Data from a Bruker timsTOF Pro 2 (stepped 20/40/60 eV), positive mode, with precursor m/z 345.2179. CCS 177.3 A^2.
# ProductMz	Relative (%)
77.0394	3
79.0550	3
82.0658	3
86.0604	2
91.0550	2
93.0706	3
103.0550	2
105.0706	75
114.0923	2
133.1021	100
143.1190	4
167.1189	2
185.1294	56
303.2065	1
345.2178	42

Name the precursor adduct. [M+H]+. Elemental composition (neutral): C20H28N2O3. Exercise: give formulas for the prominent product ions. 185.1294 C9H17N2O2+, 143.1190 C7H15N2O+, 133.1021 C10H13+, 77.0394 C6H5+. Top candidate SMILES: CC(=O)N1CCOC2CCN(C(=O)C(C)(C)c3ccccc3C)CC21. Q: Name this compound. 1-{4-acetyl-octahydro-2H-pyrido[4,3-b][1,4]oxazin-6-yl}-2-methyl-2-(2-methylphenyl)propan-1-one.
